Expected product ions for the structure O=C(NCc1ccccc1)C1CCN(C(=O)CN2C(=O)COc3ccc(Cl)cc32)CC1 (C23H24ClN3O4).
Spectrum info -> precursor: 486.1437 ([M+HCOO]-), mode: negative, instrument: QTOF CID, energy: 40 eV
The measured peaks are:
dominant (over 30%): 217.1345 [C13H17N2O-] | intermediate (5 to 30%): 150.0119 [C8H5ClN-] / 151.9897 [C7H3ClNO-] / 179.9860 [C8H3ClNO2-] / 194.0038 / 196.0151 / 221.9954 [C10H5ClNO3-] / 394.1317 [C22H21ClN3O2-] | minor (up to 5%): 151.9937 / 154.0039 / 166.0050 [C8H5ClNO-] / 168.0214 [C8H7ClNO-] / 223.0294 / 440.1394 [C23H23ClN3O4-]
